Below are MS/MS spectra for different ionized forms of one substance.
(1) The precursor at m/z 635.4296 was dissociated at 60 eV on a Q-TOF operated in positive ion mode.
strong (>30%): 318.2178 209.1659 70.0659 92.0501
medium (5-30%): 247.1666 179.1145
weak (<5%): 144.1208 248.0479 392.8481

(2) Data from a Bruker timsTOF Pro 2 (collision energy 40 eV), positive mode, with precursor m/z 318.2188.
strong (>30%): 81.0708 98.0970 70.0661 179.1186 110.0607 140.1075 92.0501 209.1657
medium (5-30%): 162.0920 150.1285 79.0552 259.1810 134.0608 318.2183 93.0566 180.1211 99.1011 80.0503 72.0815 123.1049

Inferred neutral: 317.2112 from 635.4296 as [2M+H]+; 317.2115 from 318.2188 as [M+H]+
Formula: C18H27N3O2
Fragments: from the [2M+H]+ precursor, 318.2178 C18H28N3O2+, 209.1659 C12H21N2O+, 92.0501 C6H6N+, 70.0659 C4H8N+
Smiles: CC(=O)NC1CCC(NC2CCCOC2c2ccncc2)CC1
